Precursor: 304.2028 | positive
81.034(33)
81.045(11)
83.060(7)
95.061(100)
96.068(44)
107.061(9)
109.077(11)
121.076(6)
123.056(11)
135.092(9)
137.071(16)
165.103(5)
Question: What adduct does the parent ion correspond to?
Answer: [M+H]+
Question: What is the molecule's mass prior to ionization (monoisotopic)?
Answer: 303.1947
Question: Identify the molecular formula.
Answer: C17H25N3O2
Question: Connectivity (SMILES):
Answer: CC(CCc1ccco1)NC1CCCOC1c1nccn1C
Question: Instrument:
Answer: Bruker timsTOF Pro 2
Question: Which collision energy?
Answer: 60 eV
Question: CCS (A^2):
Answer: 166.8
